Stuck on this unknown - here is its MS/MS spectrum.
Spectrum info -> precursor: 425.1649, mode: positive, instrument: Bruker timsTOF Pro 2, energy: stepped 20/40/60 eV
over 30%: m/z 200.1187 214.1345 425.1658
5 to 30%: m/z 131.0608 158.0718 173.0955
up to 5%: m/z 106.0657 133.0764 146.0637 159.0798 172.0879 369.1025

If [M+H]+ is correct, the neutral compound is 425.1649 - 1.0073 = 424.1576 Da.
Mass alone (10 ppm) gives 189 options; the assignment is C22H24N4O3S, error +1.7 ppm, RDBE 13.
Annotated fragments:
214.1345 C13H16N3+, loss of C9H9NO3S
200.1187 C12H14N3+, loss of C10H11NO3S
158.0718 C9H8N3+, loss of C13H17NO3S
Fragments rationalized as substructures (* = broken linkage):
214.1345 *Nc1cc(C(C)(C)C)nn1-c1ccccc1
158.0718 *Nc1cc(*)nn1-c1ccccc1
Our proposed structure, CC(C)(C)c1cc(NS(=O)(=O)c2ccc3c(c2)CCC(=O)N3)n(-c2ccccc2)n1, matches the formula C22H24N4O3S.
